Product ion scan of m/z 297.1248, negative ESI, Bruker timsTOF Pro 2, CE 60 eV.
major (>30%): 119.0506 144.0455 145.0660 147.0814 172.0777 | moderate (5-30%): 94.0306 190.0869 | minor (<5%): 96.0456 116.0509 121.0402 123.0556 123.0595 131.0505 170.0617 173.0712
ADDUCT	[M-H]-
FORMULA	C17H18N2O3
SMILES	O=C(NCc1ccc(O)nc1)c1ccc2c(c1O)CCCC2
